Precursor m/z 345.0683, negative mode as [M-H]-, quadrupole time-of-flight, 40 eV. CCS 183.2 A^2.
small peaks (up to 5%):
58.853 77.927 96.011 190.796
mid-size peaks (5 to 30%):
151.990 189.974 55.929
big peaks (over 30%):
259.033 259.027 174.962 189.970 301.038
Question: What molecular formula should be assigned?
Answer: C14H19ClN2O4S
Question: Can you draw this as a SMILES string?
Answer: O=C(O)CCCN1CCN(S(=O)(=O)c2ccc(Cl)cc2)CC1
